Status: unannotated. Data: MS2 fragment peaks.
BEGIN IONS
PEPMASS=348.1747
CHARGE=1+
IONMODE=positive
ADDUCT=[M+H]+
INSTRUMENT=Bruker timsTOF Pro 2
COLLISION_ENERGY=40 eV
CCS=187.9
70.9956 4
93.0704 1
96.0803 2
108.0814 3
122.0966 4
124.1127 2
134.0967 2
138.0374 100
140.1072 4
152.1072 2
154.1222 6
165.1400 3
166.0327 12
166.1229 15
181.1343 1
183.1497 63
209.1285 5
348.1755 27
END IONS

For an [M+H]+ ion, the uncharged species has mass 348.1747 - 1.0073 = 347.1674 Da.
Formula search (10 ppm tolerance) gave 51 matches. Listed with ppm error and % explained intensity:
C15H26FN3O3S -1.3 ppm, 100%
C18H25N3O2S +1.9 ppm, 99%
C11H22FN9OS +6.4 ppm, 100%
Tied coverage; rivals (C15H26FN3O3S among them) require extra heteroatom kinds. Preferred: C18H25N3O2S, +1.9 ppm, RDBE 8.
Fragment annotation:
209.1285 C11H17N2O2+, loss of C7H9NS
183.1497 C10H19N2O+, loss of C8H7NOS
166.1229 C10H16NO+, loss of C8H10N2OS
166.0327 C8H8NOS+, loss of C10H18N2O
154.1222 C9H16NO+, loss of C9H10N2OS
140.1072 C8H14NO+, loss of C10H12N2OS
138.0374 C7H8NS+, loss of C11H18N2O2
122.0966 C8H12N+, loss of C10H14N2O2S
Hence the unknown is O=C(Cc1csc(C2CC2)n1)N1CC2(CCNCC2)C2COCC21, corresponding to C18H25N3O2S.
